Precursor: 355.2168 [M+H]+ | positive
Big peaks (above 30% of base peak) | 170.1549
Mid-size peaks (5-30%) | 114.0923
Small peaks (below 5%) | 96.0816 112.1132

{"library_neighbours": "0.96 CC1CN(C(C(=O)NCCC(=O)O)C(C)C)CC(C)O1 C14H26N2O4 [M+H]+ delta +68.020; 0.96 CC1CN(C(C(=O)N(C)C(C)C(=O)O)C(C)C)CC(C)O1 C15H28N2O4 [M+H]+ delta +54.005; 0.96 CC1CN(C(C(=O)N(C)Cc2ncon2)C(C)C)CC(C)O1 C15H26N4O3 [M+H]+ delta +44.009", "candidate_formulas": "C14H31FN4O3S (-1.6 ppm), C17H30N4O2S (+1.6 ppm), C10H27FN10OS (+6.0 ppm); 36 CHNOPSFCl formulas within 10 ppm", "formula": "C17H30N4O2S", "precursor_ion": "C17H31N4O2S+", "smiles": "CC1CN(C(C(=O)Nc2nnc(C(C)(C)C)s2)C(C)C)CC(C)O1", "name": "N-(5-tert-butyl-1,3,4-thiadiazol-2-yl)-2-(2,6-dimethylmorpholin-4-yl)-3-methylbutanamide", "instrument": "Bruker timsTOF Pro 2", "collision_energy": "40 eV", "ccs": "194.1"}
